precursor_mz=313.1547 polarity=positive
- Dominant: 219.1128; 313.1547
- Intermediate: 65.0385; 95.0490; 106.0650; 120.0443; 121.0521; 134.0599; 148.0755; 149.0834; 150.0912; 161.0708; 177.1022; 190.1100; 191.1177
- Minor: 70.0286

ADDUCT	[M+H]+
FORMULA	C18H20N2O3
SMILES	c1ccccc1OC(=O)N1CCN(c2ccccc2OC)CC1
INSTRUMENT	Orbitrap ID-X, MSn scans merged into one pseudo-MS2
COLLISION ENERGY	NCE 20/40/45/60 merged
